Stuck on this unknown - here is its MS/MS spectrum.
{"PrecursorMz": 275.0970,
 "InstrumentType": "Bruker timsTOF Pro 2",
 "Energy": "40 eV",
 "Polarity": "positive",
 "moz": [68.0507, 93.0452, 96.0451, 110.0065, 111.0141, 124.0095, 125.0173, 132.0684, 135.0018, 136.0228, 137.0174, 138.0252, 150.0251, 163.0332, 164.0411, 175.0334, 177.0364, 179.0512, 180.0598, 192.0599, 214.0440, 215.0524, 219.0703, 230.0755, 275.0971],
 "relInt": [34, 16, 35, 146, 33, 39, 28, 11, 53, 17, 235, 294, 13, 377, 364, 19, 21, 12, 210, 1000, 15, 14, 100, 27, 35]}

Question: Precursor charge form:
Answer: [M+H]+
Question: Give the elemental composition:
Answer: C13H14N4OS
Question: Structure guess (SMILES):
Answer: o1cc(C)c(CNc2nc(CC)nc3sccc23)n1
Question: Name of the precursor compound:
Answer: 2-ethyl-N-[(4-methyl-1,2-oxazol-3-yl)methyl]thieno[2,3-d]pyrimidin-4-amine
